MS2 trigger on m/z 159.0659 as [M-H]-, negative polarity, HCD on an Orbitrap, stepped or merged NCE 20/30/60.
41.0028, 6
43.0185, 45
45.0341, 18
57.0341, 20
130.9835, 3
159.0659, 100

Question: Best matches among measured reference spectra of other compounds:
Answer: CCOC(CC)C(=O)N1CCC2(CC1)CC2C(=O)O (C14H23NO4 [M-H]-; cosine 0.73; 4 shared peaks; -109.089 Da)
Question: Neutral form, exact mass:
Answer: 160.0736
Question: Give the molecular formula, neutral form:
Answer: C7H12O4
Question: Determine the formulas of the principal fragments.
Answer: 57.0341 C3H5O-, 45.0341 C2H5O-, 43.0185 C2H3O-
Question: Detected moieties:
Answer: carboxylic acid
Question: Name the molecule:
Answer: 3-ethoxyoxolane-3-carboxylic acid
Question: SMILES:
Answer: CCOC1(C(=O)O)CCOC1
